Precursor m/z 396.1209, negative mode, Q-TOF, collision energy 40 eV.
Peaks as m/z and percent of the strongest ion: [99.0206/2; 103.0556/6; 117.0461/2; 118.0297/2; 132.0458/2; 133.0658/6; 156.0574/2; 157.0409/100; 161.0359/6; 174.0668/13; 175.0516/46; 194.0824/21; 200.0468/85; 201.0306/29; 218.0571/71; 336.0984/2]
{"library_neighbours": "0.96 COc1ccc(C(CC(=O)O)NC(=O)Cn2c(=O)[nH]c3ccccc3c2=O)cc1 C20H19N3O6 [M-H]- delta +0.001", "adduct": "[M-H]-", "neutral_mass": "397.1274", "formula": "C20H19N3O6", "fragments": "218.0571 C10H8N3O3-; 201.0306 C10H5N2O3-; 200.0468 C10H6N3O2-; 194.0824 C10H12NO3-; 175.0516 C9H7N2O2-; 174.0668 C9H8N3O-; 157.0409 C9H5N2O-; 103.0556 C8H7-", "name": "3-[2-(2,4-dioxo-1,2,3,4-tetrahydroquinazolin-3-yl)acetamido]-3-(3-methoxyphenyl)propanoic acid", "smiles": "COc1cccc(C(CC(=O)O)NC(=O)Cn2c(=O)[nH]c3ccccc3c2=O)c1"}
